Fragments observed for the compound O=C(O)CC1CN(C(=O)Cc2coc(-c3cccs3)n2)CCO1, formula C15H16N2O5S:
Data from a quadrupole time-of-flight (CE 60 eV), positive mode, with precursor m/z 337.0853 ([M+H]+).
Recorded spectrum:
<5%: 110.0057, 82.9952 [C4H3S+], 82.0656 [C5H8N+]
5-30%: 86.0606 [C4H8NO+]
>30%: 110.9904, 109.0113
